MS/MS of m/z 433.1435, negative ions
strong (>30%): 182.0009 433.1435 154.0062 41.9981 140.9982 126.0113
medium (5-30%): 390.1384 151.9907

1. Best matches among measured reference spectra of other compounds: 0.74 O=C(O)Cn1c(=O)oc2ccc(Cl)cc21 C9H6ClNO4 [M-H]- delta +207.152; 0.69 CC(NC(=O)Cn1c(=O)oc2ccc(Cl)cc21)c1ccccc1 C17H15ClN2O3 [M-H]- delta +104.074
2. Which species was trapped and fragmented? [M-H]-
3. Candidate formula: C21H24ClFN4O3
4. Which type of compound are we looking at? N-phenylureas
5. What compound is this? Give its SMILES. C(c1ccc(F)cc1)N1CCN(C(=O)COc2ccc(Cl)cc2NC(N)=O)C(C)C1
6. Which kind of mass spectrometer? Orbitrap ID-X, MSn scans merged into one pseudo-MS2
7. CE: merged NCE 15/20/40/60
